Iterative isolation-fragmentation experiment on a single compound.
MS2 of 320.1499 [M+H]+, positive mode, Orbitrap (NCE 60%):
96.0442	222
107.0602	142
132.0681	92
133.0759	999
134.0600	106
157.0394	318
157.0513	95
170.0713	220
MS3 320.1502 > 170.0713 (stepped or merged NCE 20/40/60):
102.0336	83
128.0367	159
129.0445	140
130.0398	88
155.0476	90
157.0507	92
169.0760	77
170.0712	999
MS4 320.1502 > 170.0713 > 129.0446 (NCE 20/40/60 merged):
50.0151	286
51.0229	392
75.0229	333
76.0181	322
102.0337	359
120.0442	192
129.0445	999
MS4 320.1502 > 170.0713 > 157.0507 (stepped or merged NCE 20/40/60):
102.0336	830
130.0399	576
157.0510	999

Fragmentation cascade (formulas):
C18H18N5O+ -(C8H10N2O)-> C10H8N3+ -(C2H3N)-> C8H5N2+
FORMULA	C18H17N5O
SMILES	CN(C(=O)c1ccc2nccnc2c1)C1CN(c2ccccn2)C1
